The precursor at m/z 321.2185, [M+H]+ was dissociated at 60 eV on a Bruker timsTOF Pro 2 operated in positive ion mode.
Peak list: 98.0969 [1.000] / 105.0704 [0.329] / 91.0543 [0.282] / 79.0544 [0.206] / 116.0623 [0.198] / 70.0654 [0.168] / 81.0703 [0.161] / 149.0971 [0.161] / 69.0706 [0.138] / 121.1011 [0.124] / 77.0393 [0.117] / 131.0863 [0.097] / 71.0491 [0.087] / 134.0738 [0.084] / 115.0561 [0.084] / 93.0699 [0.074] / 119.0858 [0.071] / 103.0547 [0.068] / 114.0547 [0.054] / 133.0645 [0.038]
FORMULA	C18H28N2O3
SMILES	c1c(CCNC(=O)N2CCC(OC)CC2C)cc(C)c(O)c1C
